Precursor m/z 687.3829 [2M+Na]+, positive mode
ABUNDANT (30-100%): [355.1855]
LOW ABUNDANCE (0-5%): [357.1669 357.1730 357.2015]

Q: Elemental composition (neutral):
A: C16H24N6O2
Q: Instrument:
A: Bruker timsTOF Pro 2
Q: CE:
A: 20 eV
Q: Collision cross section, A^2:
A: 265.5
